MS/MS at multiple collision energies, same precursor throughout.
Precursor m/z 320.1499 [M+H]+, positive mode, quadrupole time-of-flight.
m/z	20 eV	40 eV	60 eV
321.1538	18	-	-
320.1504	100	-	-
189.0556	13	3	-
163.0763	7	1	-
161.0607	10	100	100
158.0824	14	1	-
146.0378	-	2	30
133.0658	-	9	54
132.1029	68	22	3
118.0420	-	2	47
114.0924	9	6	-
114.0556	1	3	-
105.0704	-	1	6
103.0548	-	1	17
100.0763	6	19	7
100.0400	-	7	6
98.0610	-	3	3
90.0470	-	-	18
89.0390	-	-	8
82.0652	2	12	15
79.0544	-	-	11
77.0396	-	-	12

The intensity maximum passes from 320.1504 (C17H22NO5+) at low energy to 161.0607 (C10H9O2+) at high energy.
Which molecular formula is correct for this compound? C17H21NO5. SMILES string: COc1ccc2c(CC(=O)N3CC(OC)CC3CO)coc2c1.
